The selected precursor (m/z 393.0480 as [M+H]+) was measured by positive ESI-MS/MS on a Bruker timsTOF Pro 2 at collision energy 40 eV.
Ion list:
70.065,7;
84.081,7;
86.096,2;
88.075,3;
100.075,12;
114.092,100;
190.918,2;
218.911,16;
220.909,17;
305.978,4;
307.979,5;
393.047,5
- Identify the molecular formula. C14H21BrN2O4S
- Annotated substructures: tertiary amine, sulfonamide, benzene ring, morpholine, aryl bromide
- Give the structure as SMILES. CCOc1ccc(Br)cc1S(=O)(=O)NCCN1CCOCC1
